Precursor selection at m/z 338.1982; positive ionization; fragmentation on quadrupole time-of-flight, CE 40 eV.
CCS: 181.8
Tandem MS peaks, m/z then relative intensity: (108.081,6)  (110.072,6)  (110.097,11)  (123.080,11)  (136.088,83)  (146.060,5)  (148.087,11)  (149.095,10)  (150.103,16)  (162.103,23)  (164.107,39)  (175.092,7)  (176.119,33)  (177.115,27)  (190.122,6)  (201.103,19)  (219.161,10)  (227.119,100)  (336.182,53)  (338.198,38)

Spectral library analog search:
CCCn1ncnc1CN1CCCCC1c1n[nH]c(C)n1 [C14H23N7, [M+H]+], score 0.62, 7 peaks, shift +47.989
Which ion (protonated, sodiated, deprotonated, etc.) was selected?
[M+H]+
Give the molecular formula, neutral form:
C19H23N5O
Formula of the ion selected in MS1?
C19H24N5O+
Label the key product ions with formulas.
227.119 C14H15N2O+; 164.107 C10H14NO+; 136.088 C7H10N3+
Hydrogen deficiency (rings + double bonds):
11
Report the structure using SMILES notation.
N#Cc1cccc(OCCN2CCC(c3n[nH]c(C4CC4)n3)CC2)c1
